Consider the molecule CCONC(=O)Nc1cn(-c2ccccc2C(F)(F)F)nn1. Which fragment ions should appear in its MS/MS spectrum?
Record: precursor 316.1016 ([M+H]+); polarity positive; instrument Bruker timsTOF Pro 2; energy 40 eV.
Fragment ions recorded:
strong (>30%): 255.049 [C10H6F3N4O+] 152.032 179.042 180.050 154.047 181.058 127.036 172.038
medium (5-30%): 145.027 [C7H4F3+] 134.041 161.051 116.050
